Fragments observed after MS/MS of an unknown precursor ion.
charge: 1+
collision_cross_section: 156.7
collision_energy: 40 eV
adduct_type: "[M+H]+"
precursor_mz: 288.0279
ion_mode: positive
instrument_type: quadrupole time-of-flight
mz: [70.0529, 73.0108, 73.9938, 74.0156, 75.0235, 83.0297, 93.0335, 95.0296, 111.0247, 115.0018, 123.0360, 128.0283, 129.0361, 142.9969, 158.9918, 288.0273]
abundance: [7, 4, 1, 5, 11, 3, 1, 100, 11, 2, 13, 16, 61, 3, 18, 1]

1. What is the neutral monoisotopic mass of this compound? 287.0198
2. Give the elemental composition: C10H10FN3O2S2
3. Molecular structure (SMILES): CCc1nnc(NS(=O)(=O)c2ccccc2F)s1
